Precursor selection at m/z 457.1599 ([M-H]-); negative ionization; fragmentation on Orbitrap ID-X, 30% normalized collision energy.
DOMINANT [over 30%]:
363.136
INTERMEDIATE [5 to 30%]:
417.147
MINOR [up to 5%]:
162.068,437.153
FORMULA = C22H21F3N6O2
PRECURSOR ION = C22H20F3N6O2-
FRAGMENTS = 417.147 C22H18FN6O2-
GROUPS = amide, methoxy, aniline nitrogen, benzene ring, pyridine, pyrimidine, trifluoromethyl
SMILES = C=CC(=O)Nc1cc(C)ccc1Nc1nc(Nc2cc(OC)ncc2C)ncc1C(F)(F)F
